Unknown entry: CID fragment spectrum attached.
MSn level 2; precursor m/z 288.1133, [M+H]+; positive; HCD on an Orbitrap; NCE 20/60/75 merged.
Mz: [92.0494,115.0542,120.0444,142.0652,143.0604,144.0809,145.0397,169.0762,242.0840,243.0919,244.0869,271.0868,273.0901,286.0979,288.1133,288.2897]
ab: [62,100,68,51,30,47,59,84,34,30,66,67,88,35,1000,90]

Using [M+H]+, the arithmetic 288.1133 - 1.0073 gives 287.1060 Da for M.
Within 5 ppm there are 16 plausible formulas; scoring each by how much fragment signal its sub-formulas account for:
C10H15ClFN7 -0.4 ppm, 66%
C18H13N3O +0.6 ppm, 100%
C8H11F2N9O +2.0 ppm, 100%
C10H17N5O3S +2.8 ppm, 50%
C15H14FN3O2 -3.4 ppm, 61%
Fragment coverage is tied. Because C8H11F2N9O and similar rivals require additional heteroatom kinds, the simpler C18H13N3O is chosen (+0.6 ppm; RDBE 14).
Identify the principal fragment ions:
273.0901 C17H11N3O+, loss of CH3
271.0868 C18H11N2O+, loss of ammonia (H3N)
244.0869 C16H10N3+, loss of C2H4O
145.0397 C8H5N2O+, loss of C10H9N
115.0542 C9H7+, loss of C9H7N3O
Identified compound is Rutaecarpine; C18H13N3O; O=c1c2ccccc2nc2n1CCc1c-2[nH]c2ccccc12
